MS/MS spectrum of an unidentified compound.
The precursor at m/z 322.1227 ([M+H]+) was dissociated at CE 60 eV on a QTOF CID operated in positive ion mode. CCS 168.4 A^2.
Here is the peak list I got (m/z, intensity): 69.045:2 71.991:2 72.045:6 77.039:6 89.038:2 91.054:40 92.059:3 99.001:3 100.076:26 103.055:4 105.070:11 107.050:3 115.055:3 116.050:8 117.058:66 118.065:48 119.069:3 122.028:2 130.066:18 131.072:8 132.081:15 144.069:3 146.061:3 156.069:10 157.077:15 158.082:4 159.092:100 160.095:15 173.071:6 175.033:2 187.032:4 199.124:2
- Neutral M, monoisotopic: 321.1147
- What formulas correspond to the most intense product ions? 187.032 C10H7N2S+; 159.092 C10H11N2+; 157.077 C10H9N2+; 100.076 C5H10NO+; 91.054 C7H7+; 77.039 C6H5+; 72.045 C3H6NO+
- Proposed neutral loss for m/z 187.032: C5H13NO3
- Molecular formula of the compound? C15H19N3O3S
- List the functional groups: amide, benzene ring, imidazole
- Give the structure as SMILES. CC(=O)NCCCS(=O)(=O)c1nccn1-c1ccccc1C
